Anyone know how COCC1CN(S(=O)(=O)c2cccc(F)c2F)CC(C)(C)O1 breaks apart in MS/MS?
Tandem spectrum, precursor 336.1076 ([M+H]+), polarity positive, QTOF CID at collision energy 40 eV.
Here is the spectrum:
71.049  2 <C4H7O+>; 84.081  100 <C5H10N+>; 113.020  8 <C6H3F2+>; 159.125  43 <C8H17NO2+>; 176.982  15 <C6H3F2O2S+>
Ion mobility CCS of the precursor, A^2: 162.9
